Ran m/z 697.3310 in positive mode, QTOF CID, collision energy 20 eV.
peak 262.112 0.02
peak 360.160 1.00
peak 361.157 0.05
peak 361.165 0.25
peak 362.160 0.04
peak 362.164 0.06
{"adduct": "[2M+Na]+", "neutral_mass": "337.1712", "formula": "C18H27NO3S", "precursor_ion": "C36H54N2NaO6S2+", "fragments": "360.160 C18H27NNaO3S+"}
